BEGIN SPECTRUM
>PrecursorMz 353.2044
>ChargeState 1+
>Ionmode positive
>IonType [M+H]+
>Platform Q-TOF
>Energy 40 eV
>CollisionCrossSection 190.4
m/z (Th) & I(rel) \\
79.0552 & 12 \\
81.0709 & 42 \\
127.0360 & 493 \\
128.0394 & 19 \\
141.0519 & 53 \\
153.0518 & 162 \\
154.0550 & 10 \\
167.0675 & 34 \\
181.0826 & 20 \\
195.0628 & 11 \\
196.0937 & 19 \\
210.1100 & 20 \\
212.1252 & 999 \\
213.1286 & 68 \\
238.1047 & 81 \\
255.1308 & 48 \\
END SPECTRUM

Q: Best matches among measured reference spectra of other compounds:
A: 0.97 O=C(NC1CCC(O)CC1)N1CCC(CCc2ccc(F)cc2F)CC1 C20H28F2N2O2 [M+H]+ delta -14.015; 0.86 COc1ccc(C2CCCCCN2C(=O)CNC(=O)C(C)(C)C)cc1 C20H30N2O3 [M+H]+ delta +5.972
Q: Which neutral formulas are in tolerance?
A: C19H26F2N2O2 (+2.5 ppm), C9H24F4N8O2 (+3.7 ppm), C12H29N6O4P (-4.7 ppm), C21H33ClS (-5.8 ppm), C24H26F2 (-8.9 ppm); 35 CHNOPSFCl formulas within 10 ppm
Q: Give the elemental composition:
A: C19H26F2N2O2
Q: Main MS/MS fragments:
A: 212.1252 C12H16F2N+; 153.0518 C9H7F2+; 127.0360 C7H5F2+
Q: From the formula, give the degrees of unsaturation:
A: 7
Q: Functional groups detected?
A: alcohol; urea; benzene ring; piperidine; aryl fluoride
Q: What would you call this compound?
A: 4-[(2,6-difluorophenyl)methyl]-N-[(1r,4r)-4-hydroxycyclohexyl]piperidine-1-carboxamide
Q: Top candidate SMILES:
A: c1ccc(F)c(CC2CCN(C(=O)NC3CCC(O)CC3)CC2)c1F
